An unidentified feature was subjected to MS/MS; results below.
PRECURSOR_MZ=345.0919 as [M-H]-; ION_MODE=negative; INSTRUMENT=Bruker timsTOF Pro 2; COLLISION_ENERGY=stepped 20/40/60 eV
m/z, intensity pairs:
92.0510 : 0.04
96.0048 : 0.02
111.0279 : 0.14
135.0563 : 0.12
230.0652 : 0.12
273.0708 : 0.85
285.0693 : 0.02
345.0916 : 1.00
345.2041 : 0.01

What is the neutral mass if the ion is [M-H]-? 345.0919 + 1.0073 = 346.0992 Da.
Even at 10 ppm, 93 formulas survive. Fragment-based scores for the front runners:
C15H12F2N6O2 +0.6 ppm, 100%
C10H18N8O2S2 -0.7 ppm, 100%
C17H18N2O4S +1.3 ppm, 100%
C10H15F5N6S -2.1 ppm, 100%
C17H18N2O4S and C15H12F2N6O2 explain the fragments about equally well. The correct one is C17H18N2O4S (+1.3 ppm, RDBE 10).
Which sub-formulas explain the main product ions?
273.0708 C14H13N2O2S-, loss of C3H4O2
230.0652 C13H12NOS-, loss of C4H5NO3
135.0563 C7H7N2O-, loss of C10H10O3S
111.0279 C6H7S-, loss of C11H10N2O4
92.0510 C6H6N-, loss of C11H11NO4S
Substructures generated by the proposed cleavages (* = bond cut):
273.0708 *NC(=O)c1ccc(NC(=O)c2cc(C)sc2C)cc1
230.0652 *c1ccc(NC(=O)c2cc(C)sc2C)cc1
135.0563 *NC(=O)c1ccc(N*)cc1
111.0279 *c1cc(C)sc1C
These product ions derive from Cc1cc(C(=O)Nc2ccc(C(=O)NCCC(=O)O)cc2)c(C)s1, molecular formula C17H18N2O4S.
